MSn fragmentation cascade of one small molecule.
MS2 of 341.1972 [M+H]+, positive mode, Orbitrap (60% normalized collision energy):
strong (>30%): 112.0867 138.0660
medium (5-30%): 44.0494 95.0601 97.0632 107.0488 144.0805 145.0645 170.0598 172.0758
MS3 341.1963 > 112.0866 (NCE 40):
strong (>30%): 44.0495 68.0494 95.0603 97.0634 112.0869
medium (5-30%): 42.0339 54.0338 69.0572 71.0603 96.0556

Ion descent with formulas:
C19H25N4O2+ -(C14H15NO2)-> C5H10N3+
{"formula": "C19H24N4O2", "smiles": "Cc1cc(NC(=O)NC2CC3(CCCC3)Oc3ccccc32)n(C)n1"}
